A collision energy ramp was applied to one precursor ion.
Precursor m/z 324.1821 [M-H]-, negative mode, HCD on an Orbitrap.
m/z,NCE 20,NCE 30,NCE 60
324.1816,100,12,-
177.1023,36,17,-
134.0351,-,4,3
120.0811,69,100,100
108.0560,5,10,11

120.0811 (C8H10N-) becomes the base peak at high energy, while 324.1816 (C18H22N5O-) holds that role at low energy.
Peak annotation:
177.1023 C10H13N2O-, 120.0811 C8H10N-, 108.0560 C5H6N3-
Predicted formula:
C18H23N5O
SMILES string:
Cc1cc(C)cc(NC(=O)N(C)C2CN(c3ccc(C)nn3)C2)c1
